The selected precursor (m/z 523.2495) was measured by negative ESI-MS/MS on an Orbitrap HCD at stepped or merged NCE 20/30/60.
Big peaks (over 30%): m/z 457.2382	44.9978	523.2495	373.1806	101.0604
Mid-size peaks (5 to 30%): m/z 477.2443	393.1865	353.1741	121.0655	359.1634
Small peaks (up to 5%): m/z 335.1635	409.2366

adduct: [M+HCOO]-
neutral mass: 478.2531
formula: C27H36F2O5
fragments: 477.2443 C27H35F2O5-; 457.2382 C27H34FO5-; 353.1741 C22H25O4-; 335.1635 C22H23O3-; 121.0655 C8H9O-; 101.0604 C5H9O2-; 44.9978 CHO2-
class: Lipids and lipid-like molecules > Steroids and steroid derivatives > Pregnane steroids
smiles: CCCCC(=O)OCC(=O)C1C(C)CC2C3CC(F)C4=CC(=O)C=CC4(C)C3(F)C(O)CC21C
name: diflucortolone valerate
